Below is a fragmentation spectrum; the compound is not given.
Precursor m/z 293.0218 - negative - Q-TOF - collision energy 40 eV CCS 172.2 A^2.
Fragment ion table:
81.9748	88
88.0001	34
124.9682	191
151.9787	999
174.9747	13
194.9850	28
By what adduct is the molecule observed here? [M-H]-. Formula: C10H9F3N2O3S. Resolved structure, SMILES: O=C(NCC1(C(=O)O)CC1)c1ncsc1C(F)(F)F. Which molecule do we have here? 1-({[5-(trifluoromethyl)-1,3-thiazol-4-yl]formamido}methyl)cyclopropane-1-carboxylic acid.
